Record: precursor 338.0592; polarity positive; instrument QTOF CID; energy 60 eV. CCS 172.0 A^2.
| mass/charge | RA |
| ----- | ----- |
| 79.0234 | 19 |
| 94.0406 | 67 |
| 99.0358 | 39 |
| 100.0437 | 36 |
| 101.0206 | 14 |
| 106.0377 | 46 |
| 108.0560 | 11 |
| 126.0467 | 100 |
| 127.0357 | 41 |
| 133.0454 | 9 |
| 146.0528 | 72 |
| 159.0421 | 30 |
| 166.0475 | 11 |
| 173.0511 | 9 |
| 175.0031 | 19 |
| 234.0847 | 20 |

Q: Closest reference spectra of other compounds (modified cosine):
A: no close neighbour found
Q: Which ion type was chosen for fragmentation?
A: [M+H]+
Q: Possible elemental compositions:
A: C20H7F4N (+1.4 ppm), C12H11F4N3O2S (+3.3 ppm), C12H9ClFN7O2 (+8.6 ppm); 99 CHNOPSFCl formulas within 10 ppm
Q: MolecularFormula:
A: C12H11F4N3O2S
Q: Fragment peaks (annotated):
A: 146.0528 C5H6F2N3+; 127.0357 C7H5F2+; 126.0467 C5H5FN3+
Q: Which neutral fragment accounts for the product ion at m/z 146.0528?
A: C7H6F2O2S
Q: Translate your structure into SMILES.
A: Cc1cc(F)c(S(=O)(=O)Nc2cn(C)nc2C(F)F)cc1F
